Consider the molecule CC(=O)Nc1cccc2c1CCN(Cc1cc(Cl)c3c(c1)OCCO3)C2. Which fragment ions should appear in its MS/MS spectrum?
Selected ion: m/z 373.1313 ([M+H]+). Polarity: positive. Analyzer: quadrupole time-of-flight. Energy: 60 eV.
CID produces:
75.024=0.14 <C6H3+>, 91.055=0.38 <C7H7+>,
111.000=0.24 <C6H4Cl+>, 138.995=0.15 <C7H4ClO+>,
155.027=0.37 <C8H8ClO+>, 157.006=1.00 <C7H6ClO2+>,
165.011=0.25 <C9H6ClO+>, 183.021=0.84 <C9H8ClO2+>
